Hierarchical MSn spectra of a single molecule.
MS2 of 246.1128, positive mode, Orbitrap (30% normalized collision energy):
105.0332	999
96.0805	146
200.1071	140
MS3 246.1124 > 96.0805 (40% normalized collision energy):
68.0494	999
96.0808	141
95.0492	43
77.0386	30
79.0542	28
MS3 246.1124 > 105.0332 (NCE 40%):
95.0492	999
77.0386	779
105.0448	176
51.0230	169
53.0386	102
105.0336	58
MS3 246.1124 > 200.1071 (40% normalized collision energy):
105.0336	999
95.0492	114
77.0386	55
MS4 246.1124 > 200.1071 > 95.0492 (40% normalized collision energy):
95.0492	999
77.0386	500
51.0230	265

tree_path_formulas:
C14H16NO3+ -(C8H6O3)-> C6H10N+
C14H16NO3+ -(C7H11NO2)-> C7H5O+
C14H16NO3+ -(CH2O2)-> C13H14NO+ -(C7H7N)-> C6H7O+
adduct: [M+H]+
formula: C14H15NO3
smiles: c1cccc(C(=O)N2C3CCC(C3)C2C(=O)O)c1
